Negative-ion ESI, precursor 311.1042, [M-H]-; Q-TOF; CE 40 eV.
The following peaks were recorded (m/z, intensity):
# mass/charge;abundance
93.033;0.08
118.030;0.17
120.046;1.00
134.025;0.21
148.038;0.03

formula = C17H16N2O4
rdbe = 11
groups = amide; methoxy; benzene ring
smiles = COc1ccccc1CNC(=O)Cn1c(=O)oc2ccccc21
